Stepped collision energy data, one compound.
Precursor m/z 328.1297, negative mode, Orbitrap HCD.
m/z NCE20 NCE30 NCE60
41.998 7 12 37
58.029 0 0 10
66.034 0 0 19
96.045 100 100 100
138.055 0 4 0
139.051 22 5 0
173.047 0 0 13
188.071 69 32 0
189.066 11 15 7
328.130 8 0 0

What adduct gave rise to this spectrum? [M-H]-
Formula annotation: C17H19N3O4
Structure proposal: COc1cccc(N2CC(NC(=O)NCc3ccco3)CC2=O)c1
